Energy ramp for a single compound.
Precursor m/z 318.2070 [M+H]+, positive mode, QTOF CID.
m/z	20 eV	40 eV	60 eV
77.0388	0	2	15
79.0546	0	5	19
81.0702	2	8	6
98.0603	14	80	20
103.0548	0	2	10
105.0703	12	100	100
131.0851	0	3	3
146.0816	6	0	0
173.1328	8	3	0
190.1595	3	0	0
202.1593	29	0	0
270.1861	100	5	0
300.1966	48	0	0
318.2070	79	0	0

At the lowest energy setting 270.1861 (C18H24NO+) is the base peak; at the highest, 105.0703 (C8H9+) is.
Formula: C19H27NO3
Smiles: C1(O)(C(=O)NCC2(c3cccc(C)c3)CCCC2)CCOCC1
